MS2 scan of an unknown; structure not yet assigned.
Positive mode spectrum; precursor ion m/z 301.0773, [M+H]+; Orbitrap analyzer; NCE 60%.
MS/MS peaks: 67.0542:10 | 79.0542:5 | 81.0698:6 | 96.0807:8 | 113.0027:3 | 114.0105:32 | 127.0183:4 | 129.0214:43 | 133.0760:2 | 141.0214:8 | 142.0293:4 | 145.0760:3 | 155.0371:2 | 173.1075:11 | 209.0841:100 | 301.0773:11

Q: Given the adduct [M+H]+, what is the neutral mass? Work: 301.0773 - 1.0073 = 300.0700 Da.
Filtering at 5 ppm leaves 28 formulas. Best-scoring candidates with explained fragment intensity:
C13H17ClN2O2S +0.3 ppm, 100%
C12H17N2O3PS +0.9 ppm, 100%
C9H18FN2O4PS -2.9 ppm, 93%
C7H12F3N6O2P -3.7 ppm, 100%
C8H12ClF3N6O -4.3 ppm, 99%
Tie-break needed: C13H17ClN2O2S = C12H17N2O3PS on fragment coverage. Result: C13H17ClN2O2S (+0.3 ppm, RDBE 6).
Subformula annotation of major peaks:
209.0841 C11H14ClN2+, loss of C2H4O2S
173.1075 C11H13N2+, loss of C2H5ClO2S
141.0214 C6H6ClN2+, loss of C7H12O2S
129.0214 C5H6ClN2+, loss of C8H12O2S
114.0105 C5H5ClN+, loss of C8H13NO2S
96.0807 C6H10N+, loss of C7H8ClNO2S
81.0698 C6H9+, loss of C7H9ClN2O2S
79.0542 C6H7+, loss of C7H11ClN2O2S
67.0542 C5H7+, loss of C8H11ClN2O2S
Hence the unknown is C1C2(CCCN(c3ccncc3Cl)C2)CCS1(=O)=O, corresponding to C13H17ClN2O2S.
This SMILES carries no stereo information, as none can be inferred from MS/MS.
